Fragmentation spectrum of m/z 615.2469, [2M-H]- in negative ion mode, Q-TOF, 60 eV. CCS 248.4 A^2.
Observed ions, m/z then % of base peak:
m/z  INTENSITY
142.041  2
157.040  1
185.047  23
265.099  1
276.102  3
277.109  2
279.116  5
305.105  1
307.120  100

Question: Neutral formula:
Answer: C17H16N4O2
Question: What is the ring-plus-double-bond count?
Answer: 12
Question: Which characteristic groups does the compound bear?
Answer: amide, methoxy, benzene ring
Question: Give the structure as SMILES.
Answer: COCc1cccc(C(=O)Nc2cccc(-c3nnc[nH]3)c2)c1
Question: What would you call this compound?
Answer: 3-(methoxymethyl)-N-[3-(4H-1,2,4-triazol-3-yl)phenyl]benzamide
